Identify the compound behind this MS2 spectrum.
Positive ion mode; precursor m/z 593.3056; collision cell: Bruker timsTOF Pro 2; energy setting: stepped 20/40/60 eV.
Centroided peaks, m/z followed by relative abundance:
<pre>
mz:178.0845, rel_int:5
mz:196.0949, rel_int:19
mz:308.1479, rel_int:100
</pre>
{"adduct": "[2M+Na]+", "formula": "C14H23NO5", "smiles": "CCOC1CC1C(=O)N(CCC(=O)O)CC1CCCO1"}
